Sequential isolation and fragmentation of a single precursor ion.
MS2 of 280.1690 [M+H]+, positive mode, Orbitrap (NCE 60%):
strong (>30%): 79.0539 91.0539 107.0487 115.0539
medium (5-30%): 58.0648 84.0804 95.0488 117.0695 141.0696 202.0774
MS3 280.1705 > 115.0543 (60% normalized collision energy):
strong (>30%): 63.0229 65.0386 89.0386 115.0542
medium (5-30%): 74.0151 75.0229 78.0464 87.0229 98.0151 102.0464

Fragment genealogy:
C19H22NO+ -(C10H15NO)-> C9H7+
Formula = C19H21NO
Smiles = CN(C)CCC=C1c2ccccc2COc2ccccc21
Name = doxepin
